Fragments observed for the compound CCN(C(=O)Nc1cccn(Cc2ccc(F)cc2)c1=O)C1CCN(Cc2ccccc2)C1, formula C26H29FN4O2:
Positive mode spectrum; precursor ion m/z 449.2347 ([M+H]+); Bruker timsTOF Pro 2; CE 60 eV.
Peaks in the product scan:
83.0291 4
91.0543 100
109.0452 95
120.0811 2
131.0858 2
160.1123 7
205.1694 3
